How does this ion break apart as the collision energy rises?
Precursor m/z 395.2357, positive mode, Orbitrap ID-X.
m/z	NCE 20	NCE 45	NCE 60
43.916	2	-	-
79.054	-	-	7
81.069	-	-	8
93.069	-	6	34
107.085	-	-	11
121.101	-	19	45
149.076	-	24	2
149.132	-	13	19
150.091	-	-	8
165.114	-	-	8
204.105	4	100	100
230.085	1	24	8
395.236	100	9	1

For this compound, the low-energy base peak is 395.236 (C21H35N2O3S+) and the high-energy base peak is 204.105 (C9H18NO2S+).
How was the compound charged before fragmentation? [M+H]+. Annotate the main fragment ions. 230.085 C10H16NO3S+, 204.105 C9H18NO2S+, 149.132 C11H17+, 121.101 C9H13+, 107.085 C8H11+, 93.069 C7H9+. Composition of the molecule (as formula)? C21H34N2O3S. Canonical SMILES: O=C(NCC12CC3CC(CC(C3)C1)C2)N1CCC2(CC1)CCS(=O)(=O)CC2.
